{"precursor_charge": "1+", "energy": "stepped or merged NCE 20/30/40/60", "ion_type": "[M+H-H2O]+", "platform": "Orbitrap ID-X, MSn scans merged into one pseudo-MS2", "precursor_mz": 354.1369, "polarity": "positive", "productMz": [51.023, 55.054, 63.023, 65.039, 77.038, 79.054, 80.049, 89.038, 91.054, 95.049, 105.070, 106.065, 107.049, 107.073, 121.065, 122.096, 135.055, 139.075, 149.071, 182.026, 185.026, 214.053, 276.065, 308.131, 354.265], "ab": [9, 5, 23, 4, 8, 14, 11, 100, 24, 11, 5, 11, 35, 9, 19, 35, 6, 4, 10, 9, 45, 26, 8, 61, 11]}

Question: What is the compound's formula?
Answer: C17H25NO6S
Question: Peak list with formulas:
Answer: 308.131 C16H22NO3S+; 185.026 C8H9O3S+; 89.038 C7H5+
Question: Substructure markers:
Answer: 91.054 = benzyl/tropylium
Question: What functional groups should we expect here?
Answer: carboxylic acid; alcohol; methoxy; sulfonamide; benzene ring; piperidine
Question: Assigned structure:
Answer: COCc1cccc(S(=O)(=O)N2CCC(O)(C(C)(C)C(=O)O)CC2)c1
